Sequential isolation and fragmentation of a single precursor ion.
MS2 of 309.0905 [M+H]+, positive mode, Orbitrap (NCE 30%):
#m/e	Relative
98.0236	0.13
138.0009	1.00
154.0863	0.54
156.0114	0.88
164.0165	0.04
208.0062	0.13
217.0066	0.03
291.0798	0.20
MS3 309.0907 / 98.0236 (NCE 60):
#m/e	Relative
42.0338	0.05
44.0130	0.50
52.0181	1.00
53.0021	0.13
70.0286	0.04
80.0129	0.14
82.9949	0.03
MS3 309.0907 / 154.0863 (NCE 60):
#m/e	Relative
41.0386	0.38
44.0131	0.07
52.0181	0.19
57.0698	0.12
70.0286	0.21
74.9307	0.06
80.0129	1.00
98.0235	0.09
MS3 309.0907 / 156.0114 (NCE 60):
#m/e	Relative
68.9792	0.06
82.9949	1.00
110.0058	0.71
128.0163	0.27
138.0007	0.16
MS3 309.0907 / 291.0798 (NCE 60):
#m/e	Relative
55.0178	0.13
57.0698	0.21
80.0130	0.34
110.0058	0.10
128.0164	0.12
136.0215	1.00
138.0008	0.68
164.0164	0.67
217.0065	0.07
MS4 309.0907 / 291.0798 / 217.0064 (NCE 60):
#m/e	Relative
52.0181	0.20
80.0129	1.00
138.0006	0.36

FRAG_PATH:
C14H17N2O4S+, minus C10H13NO2S gives C4H4NO2+
C14H17N2O4S+, minus C6H5NO2S gives C8H12NO2+
C14H17N2O4S+, minus C8H11NO2 gives C6H6NO2S+
C14H17N2O4S+, minus H2O gives C14H15N2O3S+, minus C4H10O gives C10H5N2O2S+
formula	C14H16N2O4S
name	2-[(1-butyl-2,5-dioxo-3-pyrrolidinyl)sulfanyl]nicotinic acid
smiles	CCCCN1C(=O)CC(Sc2ncccc2C(=O)O)C1=O
